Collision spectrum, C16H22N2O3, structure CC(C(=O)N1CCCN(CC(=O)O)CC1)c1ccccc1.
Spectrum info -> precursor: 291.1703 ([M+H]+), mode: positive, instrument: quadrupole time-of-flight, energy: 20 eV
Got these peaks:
102.055=2 = C4H8NO2+; 105.071=28 = C8H9+; 113.108=7 = C6H13N2+; 116.071=3 = C5H10NO2+; 157.098=3 = C7H13N2O2+; 159.114=100 = C7H15N2O2+; 190.124=44 = C12H16NO+; 202.124=3 = C13H16NO+; 245.166=8 = C15H21N2O+; 248.129=8 = C14H18NO3+; 291.171=100 = C16H23N2O3+
